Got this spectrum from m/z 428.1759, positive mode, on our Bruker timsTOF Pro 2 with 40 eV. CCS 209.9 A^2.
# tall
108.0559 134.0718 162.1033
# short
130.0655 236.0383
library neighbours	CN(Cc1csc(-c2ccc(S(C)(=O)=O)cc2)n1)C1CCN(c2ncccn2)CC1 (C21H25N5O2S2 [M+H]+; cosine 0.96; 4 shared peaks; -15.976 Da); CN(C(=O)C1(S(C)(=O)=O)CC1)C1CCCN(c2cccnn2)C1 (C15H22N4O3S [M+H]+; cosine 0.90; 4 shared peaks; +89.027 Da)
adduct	[M+H]+
neutral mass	427.1678
formula	C21H25N5O3S
precursor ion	C21H26N5O3S+
fragments	162.1033 C9H12N3+; 134.0718 C7H8N3+; 108.0559 C5H6N3+
rdbe	12
smiles	CN(Cc1coc(-c2ccc(S(C)(=O)=O)cc2)n1)C1CCN(c2ncccn2)CC1
